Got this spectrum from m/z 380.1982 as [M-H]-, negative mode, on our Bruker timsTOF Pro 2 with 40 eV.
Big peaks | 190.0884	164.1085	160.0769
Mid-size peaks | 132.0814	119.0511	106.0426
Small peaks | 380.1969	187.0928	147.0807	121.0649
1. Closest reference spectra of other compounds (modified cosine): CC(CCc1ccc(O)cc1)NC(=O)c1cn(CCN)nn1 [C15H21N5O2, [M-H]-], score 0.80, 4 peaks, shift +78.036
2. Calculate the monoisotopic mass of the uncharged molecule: 381.2052
3. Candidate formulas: C22H27N3O3 (+0.6 ppm), C19H31ClF3NO (+2.2 ppm), C18H31F3NO2P (+2.7 ppm), C14H32ClN7OS (-6.0 ppm); 50 CHNOPSFCl formulas within 10 ppm
4. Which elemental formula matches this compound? C22H27N3O3
5. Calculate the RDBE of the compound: 11
6. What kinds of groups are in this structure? lactam; phenol; urea; benzene ring
7. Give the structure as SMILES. CC(CCc1ccc(O)cc1)NC(=O)NCc1ccc(N2CCCC2=O)cc1
